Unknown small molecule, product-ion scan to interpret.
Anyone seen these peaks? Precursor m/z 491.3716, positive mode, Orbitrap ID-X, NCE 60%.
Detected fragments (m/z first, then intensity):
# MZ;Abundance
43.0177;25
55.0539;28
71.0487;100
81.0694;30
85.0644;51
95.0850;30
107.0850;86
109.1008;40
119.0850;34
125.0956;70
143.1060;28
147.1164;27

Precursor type [M+H]+; M(neutral) = 491.3716 - 1.0073 = 490.3643 Da.
Of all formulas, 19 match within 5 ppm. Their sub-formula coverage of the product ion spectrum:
C26H46N6O3 +2.4 ppm, 100%
C30H50O5 -3.1 ppm, 100%
C31H48F2O2 +4.3 ppm, 100%
C20H47N10O2P +4.5 ppm, 100%
Fragment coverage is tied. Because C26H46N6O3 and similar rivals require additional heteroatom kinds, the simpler C30H50O5 is chosen (-3.1 ppm; RDBE 6).
Annotated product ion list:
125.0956 C8H13O+, loss of C22H38O4
109.1008 C8H13+, loss of C22H38O5
107.0850 C8H11+, loss of C22H40O5
85.0644 C5H9O+, loss of C25H42O4
71.0487 C4H7O+, loss of C26H44O4
Parts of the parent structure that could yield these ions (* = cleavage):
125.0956 *C1(C)CCC(C(*)(C)C)O1
Spectrum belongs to Cycloastragenol (C30H50O5); structure given as CC(C)(O)C1CCC(C)(C2C(O)CC3(C)C4CC(O)C5C(C)(C)C(O)CCC56CC46CCC23C)O1.
Biosynthetic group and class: Terpenoids > Triterpenoids > Cycloartane triterpenoids
